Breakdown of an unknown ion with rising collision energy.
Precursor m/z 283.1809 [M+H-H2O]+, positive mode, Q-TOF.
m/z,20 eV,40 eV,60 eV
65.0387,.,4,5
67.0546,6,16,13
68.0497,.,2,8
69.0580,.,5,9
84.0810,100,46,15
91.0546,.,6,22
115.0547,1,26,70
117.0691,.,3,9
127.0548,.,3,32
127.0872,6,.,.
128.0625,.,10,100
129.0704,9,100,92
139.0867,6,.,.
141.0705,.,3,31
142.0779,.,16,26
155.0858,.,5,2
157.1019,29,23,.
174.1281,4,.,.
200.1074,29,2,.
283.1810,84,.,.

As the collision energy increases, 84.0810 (C5H10N+) gives way to 128.0625 (C10H8+) as the dominant ion.
Question: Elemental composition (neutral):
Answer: C18H24N2O2
Question: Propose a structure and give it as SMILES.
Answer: O=C(NCC(O)C1CC1)NCC1CC12CCc1ccccc12
